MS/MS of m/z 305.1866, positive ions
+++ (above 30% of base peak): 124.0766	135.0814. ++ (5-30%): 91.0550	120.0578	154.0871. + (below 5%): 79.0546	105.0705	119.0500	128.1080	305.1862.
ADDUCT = [M+H]+
NEUTRAL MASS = 304.1787
CANDIDATE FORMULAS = C17H24N2O3 (+2.1 ppm), C12H25ClN6O (+4.9 ppm), C15H21FN6 (-6.1 ppm), C17H24F4 (-6.9 ppm), C14H28N2O3S (-9.0 ppm); 15 CHNOPSFCl formulas within 10 ppm
FORMULA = C17H24N2O3
FRAGMENTS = 154.0871 C8H12NO2+, 135.0814 C9H11O+, 124.0766 C7H10NO+, 120.0578 C8H8O+, 119.0500 C8H7O+, 91.0550 C7H7+
DIAGNOSTIC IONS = 91.0550 = benzyl/tropylium
RDBE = 7
SMILES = COc1ccc(CNC(=O)N2CCOCC2C2CC2)cc1C
INSTRUMENT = Bruker timsTOF Pro 2
COLLISION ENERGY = stepped 20/40/60 eV
CCS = 175.8
